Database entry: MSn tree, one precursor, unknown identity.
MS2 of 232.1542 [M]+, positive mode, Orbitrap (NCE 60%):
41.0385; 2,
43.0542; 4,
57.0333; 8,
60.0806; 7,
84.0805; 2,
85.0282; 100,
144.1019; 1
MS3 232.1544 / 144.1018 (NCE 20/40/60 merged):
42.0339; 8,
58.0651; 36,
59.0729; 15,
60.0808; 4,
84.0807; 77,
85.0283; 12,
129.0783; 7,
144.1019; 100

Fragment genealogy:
C11H22NO4+, minus C4H8O2 gives C7H14NO2+
1. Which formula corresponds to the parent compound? C11H22NO4+
2. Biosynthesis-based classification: Fatty acids > Fatty esters
3. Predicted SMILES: CCCC(=O)OC(CC(=O)O)C[N+](C)(C)C
4. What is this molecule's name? O-Butanoylcarnitine
5. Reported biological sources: Homo sapiens, Caenorhabditis elegans
